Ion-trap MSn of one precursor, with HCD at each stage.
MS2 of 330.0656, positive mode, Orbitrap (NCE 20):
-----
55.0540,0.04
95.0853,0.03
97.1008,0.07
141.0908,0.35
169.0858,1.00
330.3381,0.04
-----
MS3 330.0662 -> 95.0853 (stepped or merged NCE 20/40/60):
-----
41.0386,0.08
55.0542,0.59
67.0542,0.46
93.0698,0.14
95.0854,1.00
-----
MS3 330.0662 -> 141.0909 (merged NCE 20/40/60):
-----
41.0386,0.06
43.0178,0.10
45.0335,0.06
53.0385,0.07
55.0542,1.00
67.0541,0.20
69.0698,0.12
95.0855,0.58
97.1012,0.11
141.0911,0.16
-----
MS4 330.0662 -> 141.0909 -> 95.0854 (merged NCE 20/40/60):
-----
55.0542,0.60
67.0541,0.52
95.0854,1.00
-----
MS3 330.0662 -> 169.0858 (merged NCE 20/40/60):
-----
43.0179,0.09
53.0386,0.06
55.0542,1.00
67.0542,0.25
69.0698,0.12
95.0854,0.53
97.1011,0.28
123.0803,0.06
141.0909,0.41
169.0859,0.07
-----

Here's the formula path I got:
C15H18Cl2NO3+ -(C8H7Cl2NO3)-> C7H11+
C15H18Cl2NO3+ -(C7H5Cl2NO)-> C8H13O2+ -(CH2O2)-> C7H11+
C15H18Cl2NO3+ -(C6H5Cl2N)-> C9H13O3+
Which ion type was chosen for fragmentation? [M+H]+
Formula: C15H17Cl2NO3
Enter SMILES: CC1CC(CC(C)C(=O)Nc2cc(Cl)ccc2Cl)C(=O)O1
